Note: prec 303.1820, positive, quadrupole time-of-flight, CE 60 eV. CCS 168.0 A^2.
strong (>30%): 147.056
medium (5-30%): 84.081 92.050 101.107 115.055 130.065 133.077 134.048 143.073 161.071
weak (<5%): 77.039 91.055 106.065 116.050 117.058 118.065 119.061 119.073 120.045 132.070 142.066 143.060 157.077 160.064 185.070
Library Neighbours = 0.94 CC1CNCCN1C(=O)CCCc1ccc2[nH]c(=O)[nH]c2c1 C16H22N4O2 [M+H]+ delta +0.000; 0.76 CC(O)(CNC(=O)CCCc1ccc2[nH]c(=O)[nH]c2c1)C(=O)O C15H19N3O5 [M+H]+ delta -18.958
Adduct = [M+H]+
Candidate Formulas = C9H22N10S (-0.8 ppm), C16H22N4O2 (+1.5 ppm), C15H27ClN2O2 (-4.6 ppm); 16 CHNOPSFCl formulas within 10 ppm
Formula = C16H22N4O2
Groups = amide, secondary amine, benzene ring, piperazine, imidazole
Smiles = c1(=O)[nH]c2ccc(CCCC(=O)N3CCNC(C)C3)cc2[nH]1
Name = 5-[4-(3-methylpiperazin-1-yl)-4-oxobutyl]-2,3-dihydro-1H-1,3-benzodiazol-2-one
